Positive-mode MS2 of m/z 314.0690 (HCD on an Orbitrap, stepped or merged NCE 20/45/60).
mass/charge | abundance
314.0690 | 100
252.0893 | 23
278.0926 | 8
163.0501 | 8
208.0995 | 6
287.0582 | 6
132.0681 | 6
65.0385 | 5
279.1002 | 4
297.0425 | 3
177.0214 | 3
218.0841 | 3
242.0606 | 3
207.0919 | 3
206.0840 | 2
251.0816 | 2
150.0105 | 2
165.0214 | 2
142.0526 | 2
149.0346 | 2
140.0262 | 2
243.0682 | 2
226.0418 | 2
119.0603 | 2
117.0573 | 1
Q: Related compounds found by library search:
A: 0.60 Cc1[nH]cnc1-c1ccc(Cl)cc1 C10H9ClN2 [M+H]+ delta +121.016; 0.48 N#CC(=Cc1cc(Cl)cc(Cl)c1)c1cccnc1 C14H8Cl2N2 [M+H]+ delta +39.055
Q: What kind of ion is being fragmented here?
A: [M+H]+
Q: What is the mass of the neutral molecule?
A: 313.0618
Q: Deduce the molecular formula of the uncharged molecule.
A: C16H12ClN3O2
Q: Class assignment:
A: Organoheterocyclic compounds > Azoles > Pyrazoles
Q: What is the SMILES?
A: Nc1c(-c2ccc(Cl)cc2)cnn1-c1ccc(C(=O)O)cc1
